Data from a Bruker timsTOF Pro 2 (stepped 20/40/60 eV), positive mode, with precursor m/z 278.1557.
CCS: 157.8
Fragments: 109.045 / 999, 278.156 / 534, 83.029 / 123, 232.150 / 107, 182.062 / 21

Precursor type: [M+H]+. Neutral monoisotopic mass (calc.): 277.1478. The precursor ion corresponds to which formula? C16H21FNO2+. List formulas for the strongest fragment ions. 232.150 C15H19FN+; 109.045 C7H6F+. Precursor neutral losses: CH2O2 (formic acid (or H2O + CO)) to 232.150. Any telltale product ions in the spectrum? 109.045 = fluorobenzyl. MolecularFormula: C16H20FNO2. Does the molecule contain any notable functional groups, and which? carboxylic acid, tertiary amine, benzene ring, pyrrolidine, aryl fluoride. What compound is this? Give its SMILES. O=C(O)C1CC2CCCCC2N1Cc1ccccc1F.
